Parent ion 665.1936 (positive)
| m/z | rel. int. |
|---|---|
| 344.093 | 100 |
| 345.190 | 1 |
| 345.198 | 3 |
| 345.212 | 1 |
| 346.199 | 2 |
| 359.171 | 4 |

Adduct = [2M+Na]+
Formula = C17H12FN5O
Rdbe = 14
Instrument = Bruker timsTOF Pro 2
Collision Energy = 20 eV
Ccs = 248.9
